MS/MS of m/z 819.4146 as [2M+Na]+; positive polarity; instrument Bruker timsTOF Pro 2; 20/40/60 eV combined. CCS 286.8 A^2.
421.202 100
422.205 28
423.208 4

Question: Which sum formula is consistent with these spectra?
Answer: C22H27FN4O2
